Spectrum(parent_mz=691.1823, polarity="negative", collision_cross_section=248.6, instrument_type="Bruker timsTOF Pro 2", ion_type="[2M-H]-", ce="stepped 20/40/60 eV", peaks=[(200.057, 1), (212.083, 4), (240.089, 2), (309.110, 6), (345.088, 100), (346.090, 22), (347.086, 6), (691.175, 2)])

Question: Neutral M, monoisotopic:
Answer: 346.0945
Question: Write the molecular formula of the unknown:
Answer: C15H15ClN6O2
Question: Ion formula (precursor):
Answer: C30H29Cl2N12O4-
Question: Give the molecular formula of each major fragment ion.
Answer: 309.110 C15H13N6O2-
Question: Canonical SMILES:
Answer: Cc1noc(Cl)c1CCC(=O)Nc1cccc(Cc2nn[nH]n2)c1
